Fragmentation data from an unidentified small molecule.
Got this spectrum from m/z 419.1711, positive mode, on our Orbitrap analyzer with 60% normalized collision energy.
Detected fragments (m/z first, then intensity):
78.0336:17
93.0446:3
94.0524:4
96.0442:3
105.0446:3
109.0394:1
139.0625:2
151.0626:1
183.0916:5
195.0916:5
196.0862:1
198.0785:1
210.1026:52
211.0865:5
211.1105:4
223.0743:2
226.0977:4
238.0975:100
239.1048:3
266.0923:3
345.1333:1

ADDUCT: [M+H]+
PRECURSOR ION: C23H23N4O4+
FORMULA: C23H22N4O4
GROUPS: amide; methoxy; benzene ring; pyridine; imidazole
SMILES: COc1ccc(OC)c(NC(=O)Cn2c(=O)n(-c3ccc(C)cc3)c3ncccc32)c1
NAME: N-(2,5-DIMETHOXYPHENYL)-2-[3-(4-METHYLPHENYL)-2-OXO-1H,2H,3H-IMIDAZO[4,5-B]PYRIDIN-1-YL]ACETAMIDE
